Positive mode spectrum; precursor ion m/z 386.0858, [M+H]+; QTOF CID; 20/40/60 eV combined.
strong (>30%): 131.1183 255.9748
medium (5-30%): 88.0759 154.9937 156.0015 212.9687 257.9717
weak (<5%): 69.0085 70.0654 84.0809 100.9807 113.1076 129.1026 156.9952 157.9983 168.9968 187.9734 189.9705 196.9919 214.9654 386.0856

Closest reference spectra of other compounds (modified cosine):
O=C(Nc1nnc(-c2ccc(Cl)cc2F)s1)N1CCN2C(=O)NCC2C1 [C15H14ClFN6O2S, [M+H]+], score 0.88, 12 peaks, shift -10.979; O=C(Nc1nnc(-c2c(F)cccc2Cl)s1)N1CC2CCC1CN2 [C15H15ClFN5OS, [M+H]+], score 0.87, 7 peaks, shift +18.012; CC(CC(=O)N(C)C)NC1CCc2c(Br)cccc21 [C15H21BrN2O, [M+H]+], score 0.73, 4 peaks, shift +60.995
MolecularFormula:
C15H17ClFN5O2S
What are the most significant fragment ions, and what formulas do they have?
255.9748 C9H4ClFN3OS+, 212.9687 C8H3ClFN2S+, 131.1183 C6H15N2O+, 88.0759 C4H10NO+, 69.0085 C2HN2O+
Predicted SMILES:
O=C(Nc1nnc(-c2c(F)cccc2Cl)s1)N1CCN(CCO)CC1
